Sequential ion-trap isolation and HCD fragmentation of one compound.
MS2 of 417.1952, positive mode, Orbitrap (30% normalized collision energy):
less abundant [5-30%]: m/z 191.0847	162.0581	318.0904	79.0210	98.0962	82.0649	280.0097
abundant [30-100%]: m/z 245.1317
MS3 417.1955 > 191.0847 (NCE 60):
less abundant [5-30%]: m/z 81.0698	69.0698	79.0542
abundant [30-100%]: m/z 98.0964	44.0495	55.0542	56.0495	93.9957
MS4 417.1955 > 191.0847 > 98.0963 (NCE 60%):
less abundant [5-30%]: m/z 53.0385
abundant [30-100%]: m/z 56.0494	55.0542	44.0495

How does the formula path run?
C21H29N4O3S+ -(C14H14N2O)-> C7H15N2O2S+ -(CH3NO2S)-> C6H12N+
In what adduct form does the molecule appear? [M+H]+
Proposed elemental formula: C21H28N4O3S
Enter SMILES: O=S(=O)(N1CCCCCC1)N1CCC(COc2ccc(-c3ccccc3)nn2)C1
Substance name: 1-[(3-{[(6-phenylpyridazin-3-yl)oxy]methyl}pyrrolidin-1-yl)sulfonyl]azepane
